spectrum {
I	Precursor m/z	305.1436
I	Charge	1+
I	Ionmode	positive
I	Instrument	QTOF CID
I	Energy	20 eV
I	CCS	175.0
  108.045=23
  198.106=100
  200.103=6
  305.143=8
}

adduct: [M+H]+
neutral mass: 304.1358
formula: C15H20N4OS
precursor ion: C15H21N4OS+
fragments: 198.106 C9H16N3S+, 108.045 C6H6NO+
smiles: Cc1nc(CN2CCN(C(=O)c3c[nH]cc3C)CC2)cs1
